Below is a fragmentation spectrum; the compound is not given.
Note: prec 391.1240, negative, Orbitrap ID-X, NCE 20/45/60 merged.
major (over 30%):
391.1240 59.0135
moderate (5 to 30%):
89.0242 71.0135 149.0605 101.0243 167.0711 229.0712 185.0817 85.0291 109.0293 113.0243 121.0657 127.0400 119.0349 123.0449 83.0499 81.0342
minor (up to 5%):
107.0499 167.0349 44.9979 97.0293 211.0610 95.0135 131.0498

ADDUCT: [M-H]-
NEUTRAL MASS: 392.1319
DIAGNOSTIC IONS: 113.0243 = hexuronic-acid or hexose ring fragment, 59.0135 = acetate or sugar cross-ring ion
FORMULA: C16H24O11
NP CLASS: Terpenoids > Monoterpenoids
SMILES: CC1(O)CC(O)C2C(C(=O)O)=COC(OC3OC(CO)C(O)C(O)C3O)C21
NAME: Shanzhiside
